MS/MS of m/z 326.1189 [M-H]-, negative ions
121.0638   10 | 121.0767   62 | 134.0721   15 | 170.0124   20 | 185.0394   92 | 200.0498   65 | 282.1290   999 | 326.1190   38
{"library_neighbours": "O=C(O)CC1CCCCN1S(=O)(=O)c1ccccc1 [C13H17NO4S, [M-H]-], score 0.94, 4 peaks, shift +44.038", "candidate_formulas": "C7H18F5N7S (-0.9 ppm), C14H21N3O4S (+2.7 ppm), C9H19F2N7O2S (-8.3 ppm); 50 CHNOPSFCl formulas within 10 ppm", "formula": "C14H21N3O4S", "precursor_ion": "C14H20N3O4S-", "fragments": "282.1290 C13H20N3O2S-; 200.0498 C7H10N3O2S-; 185.0394 C7H9N2O2S-", "smiles": "C1(CC(=O)O)CCCCN1S(=O)(=O)c1ccc(N(C)C)nc1", "name": "2-(1-{[6-(dimethylamino)pyridin-3-yl]sulfonyl}piperidin-2-yl)acetic acid", "instrument": "Bruker timsTOF Pro 2", "collision_energy": "20/40/60 eV combined", "ccs": "176.3"}
